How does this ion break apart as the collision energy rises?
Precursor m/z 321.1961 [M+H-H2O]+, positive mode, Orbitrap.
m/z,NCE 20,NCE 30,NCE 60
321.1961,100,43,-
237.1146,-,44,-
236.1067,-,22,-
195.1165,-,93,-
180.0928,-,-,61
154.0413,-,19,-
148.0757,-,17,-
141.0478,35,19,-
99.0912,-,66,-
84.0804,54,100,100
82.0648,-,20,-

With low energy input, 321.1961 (C21H25N2O+) is the prominent product ion; with high energy input, 84.0804 (C5H10N+) is.
{"fragments": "237.1146 C16H15NO+, 236.1067 C16H14NO+, 195.1165 C15H15+, 180.0928 C14H12+, 148.0757 C9H10NO+, 99.0912 C5H11N2+, 84.0804 C5H10N+, 82.0648 C5H8N+", "formula": "C21H26N2O2", "smiles": "Cc1cccc(C(O)(C(=O)NN2CCCCC2)c2cccc(C)c2)c1", "name": "2-hydroxy-2,2-bis(3-methylphenyl)-N-(1-piperidinyl)acetamide"}
